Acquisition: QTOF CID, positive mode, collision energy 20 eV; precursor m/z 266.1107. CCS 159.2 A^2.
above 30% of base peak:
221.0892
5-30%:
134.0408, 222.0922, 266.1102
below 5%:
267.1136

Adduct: [M+H]+
Formula: C13H13F2N3O
Neutral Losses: CH3NO (formamide (or NH3 + CO)) to 221.0892
Groups: amide, tertiary amine, nitrile, benzene ring, pyrrolidine, aryl fluoride
Smiles: N#Cc1ccc(F)c(CN2CC(F)CC2C(N)=O)c1
